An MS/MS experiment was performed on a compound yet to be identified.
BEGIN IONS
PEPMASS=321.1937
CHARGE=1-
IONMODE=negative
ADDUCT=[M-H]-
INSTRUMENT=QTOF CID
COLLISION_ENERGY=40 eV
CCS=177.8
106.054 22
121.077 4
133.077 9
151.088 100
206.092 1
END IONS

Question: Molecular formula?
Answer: C16H26N4O3
Question: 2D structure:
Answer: CC(O)C1CCCN1C(=O)NCC1CCCOC1c1cn[nH]c1
Question: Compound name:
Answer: (2R)-2-(1-hydroxyethyl)-N-{[(2RS,3SR)-2-(1H-pyrazol-4-yl)oxan-3-yl]methyl}pyrrolidine-1-carboxamide
